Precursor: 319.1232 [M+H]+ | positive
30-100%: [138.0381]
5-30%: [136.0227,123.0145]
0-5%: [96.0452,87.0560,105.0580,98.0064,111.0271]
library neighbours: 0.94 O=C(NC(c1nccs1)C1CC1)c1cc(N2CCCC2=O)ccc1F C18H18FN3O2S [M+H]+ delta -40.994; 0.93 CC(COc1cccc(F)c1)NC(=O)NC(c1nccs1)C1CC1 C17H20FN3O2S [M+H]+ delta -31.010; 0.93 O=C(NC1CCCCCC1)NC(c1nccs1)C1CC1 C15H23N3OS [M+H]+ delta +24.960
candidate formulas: C10H21F2N2O5P (+1.0 ppm), C16H24Cl2O2 (+1.8 ppm), C15H24ClO3P (+2.4 ppm), C15H18N4O2S (+2.8 ppm), C14H23Cl2F3 (+9.5 ppm); 58 CHNOPSFCl formulas within 10 ppm
formula: C15H18N4O2S
fragments: 138.0381 C7H8NS+, 136.0227 C7H6NS+, 123.0145 C6H5NS+, 96.0452 C5H6NO+, 87.0560 C3H7N2O+
smiles: O=C(NCCOc1cccnc1)NC(c1nccs1)C1CC1
instrument: Bruker timsTOF Pro 2
collision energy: 40 eV
ccs: 167.2
